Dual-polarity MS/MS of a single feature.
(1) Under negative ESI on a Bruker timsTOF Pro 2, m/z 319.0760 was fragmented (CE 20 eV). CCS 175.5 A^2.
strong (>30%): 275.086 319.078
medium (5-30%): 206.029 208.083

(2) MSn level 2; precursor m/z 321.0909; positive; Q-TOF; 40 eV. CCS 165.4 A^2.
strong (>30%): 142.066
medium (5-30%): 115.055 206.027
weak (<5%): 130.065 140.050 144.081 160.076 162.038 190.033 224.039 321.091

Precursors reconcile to 320.0833 from 319.0760 as [M-H]-, 320.0836 from 321.0909 as [M+H]+.
What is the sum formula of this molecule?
C15H16N2O4S
Which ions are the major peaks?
from the [M+H]+ precursor, 206.027 C10H8NO2S+; 190.033 C10H8NOS+; 142.066 C10H8N+
Name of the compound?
1-[(3-methylquinolin-8-yl)sulfonyl]pyrrolidine-3-carboxylic acid
Annotation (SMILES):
Cc1cnc2c(S(=O)(=O)N3CCC(C(=O)O)C3)cccc2c1
